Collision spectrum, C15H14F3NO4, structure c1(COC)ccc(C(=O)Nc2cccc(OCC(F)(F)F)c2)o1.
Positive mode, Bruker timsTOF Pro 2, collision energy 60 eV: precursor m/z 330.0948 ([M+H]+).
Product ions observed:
strong (>30%): 111.0448 130.0658 131.0733 141.0578 159.0679
medium (5-30%): 80.0259 83.0296 104.0623 111.0248 115.0546 119.0369 139.0395 140.0486 143.0734 144.0450 158.0607 160.0526 169.0528 187.0638
